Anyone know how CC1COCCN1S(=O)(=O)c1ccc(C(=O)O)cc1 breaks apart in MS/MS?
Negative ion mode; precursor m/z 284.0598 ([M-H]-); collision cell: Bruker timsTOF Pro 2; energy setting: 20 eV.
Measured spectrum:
strong (>30%): 240.0704 [C11H14NO3S-]
medium (5-30%): 284.0606 [C12H14NO5S-] 139.9938 [C6H4O2S-] 164.0394 [C5H10NO3S-]
CCS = 167.7
